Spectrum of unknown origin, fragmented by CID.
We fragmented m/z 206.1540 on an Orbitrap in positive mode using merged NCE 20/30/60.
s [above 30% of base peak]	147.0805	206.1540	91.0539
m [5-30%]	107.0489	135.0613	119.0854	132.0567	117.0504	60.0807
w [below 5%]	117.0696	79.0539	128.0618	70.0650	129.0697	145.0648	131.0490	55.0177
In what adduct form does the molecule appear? [M+H]+
Give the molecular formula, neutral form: C13H19NO
Tentative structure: c1ccc2c(c1O)CCC(NCCC)C2
